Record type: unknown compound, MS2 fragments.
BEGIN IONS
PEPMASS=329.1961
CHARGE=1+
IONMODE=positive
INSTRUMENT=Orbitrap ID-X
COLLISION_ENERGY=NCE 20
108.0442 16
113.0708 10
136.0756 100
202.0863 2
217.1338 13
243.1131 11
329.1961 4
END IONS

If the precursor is [M+H]+, then M = 329.1961 - 1.0073 = 328.1888 Da.
The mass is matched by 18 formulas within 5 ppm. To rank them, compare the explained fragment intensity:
C18H24N4O2 -3.4 ppm, 100%
C11H21FN10O +1.3 ppm, 91%
C9H26FN8O2P -3.7 ppm, 24%
C13H25ClN8 -0.8 ppm, 17%
C10H28N6O4S -1.4 ppm, 9%
Top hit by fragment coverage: C18H24N4O2 [-3.4 ppm, RDBE 9]
Fragment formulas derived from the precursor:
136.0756 C8H10NO+, loss of C10H15N3O
113.0708 C5H9N2O+, loss of C13H16N2O
108.0442 C6H6NO+, loss of C12H19N3O
Identity: 1-[(6-ETHOXYPYRIDIN-3-YL)METHYL]-4-(1-METHYL-1H-PYRROLE-2-CARBONYL)PIPERAZINE, C18H24N4O2, structure c1(CN2CCN(C(=O)c3cccn3C)CC2)ccc(OCC)nc1.
